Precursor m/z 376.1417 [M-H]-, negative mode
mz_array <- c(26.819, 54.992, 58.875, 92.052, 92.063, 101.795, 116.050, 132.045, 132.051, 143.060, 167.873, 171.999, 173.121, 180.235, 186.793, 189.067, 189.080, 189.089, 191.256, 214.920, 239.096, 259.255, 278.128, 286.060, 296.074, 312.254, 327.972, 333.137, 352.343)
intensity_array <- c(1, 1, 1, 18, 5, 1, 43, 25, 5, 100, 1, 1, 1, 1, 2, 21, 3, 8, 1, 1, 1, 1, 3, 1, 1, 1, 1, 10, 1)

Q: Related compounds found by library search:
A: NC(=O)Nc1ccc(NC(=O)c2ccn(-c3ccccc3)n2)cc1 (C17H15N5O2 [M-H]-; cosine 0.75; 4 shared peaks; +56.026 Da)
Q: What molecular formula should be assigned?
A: C20H19N5O3
Q: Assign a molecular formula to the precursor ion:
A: C20H18N5O3-
Q: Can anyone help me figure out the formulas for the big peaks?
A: 333.137 C19H17N4O2-, 189.067 C10H9N2O2-, 143.060 C9H7N2-, 132.045 C8H6NO-, 116.050 C8H6N-
Q: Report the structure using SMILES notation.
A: CNC(=O)c1ccc(C)c(NC(=O)c2cc(C(N)=O)n(-c3ccccc3)n2)c1
Q: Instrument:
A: Bruker timsTOF Pro 2
Q: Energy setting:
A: 40 eV
Q: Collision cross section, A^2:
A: 207.7
